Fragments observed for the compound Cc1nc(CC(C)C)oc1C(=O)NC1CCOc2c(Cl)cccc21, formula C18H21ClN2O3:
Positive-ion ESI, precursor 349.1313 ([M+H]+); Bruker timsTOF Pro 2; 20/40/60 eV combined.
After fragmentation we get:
m/z = 96.045 h = 0.03
m/z = 97.053 h = 0.06
m/z = 98.061 h = 0.07
m/z = 103.055 h = 0.05
m/z = 124.040 h = 0.05
m/z = 132.059 h = 0.03
m/z = 140.059 h = 0.11
m/z = 140.108 h = 0.11
m/z = 141.067 h = 0.08
m/z = 167.028 h = 0.04
m/z = 183.114 h = 0.73
m/z = 349.133 h = 1.00
